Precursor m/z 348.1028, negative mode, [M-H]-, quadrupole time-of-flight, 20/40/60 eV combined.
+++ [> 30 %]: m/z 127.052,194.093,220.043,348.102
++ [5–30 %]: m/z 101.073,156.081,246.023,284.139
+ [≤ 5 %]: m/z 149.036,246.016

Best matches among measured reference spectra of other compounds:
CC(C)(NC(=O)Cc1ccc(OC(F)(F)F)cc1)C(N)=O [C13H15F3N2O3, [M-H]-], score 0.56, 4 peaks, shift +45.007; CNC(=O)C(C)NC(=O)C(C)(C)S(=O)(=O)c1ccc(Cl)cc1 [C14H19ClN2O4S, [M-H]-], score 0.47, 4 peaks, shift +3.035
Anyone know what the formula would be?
C16H19N3O4S
Determine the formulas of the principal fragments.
220.043 C11H10NO2S-, 194.093 C9H12N3O2-, 127.052 C5H7N2O2-
Which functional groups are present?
amide; benzene ring
Structure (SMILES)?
CCNC(=O)CNC(=O)c1ccn(S(=O)(=O)c2ccc(C)cc2)c1
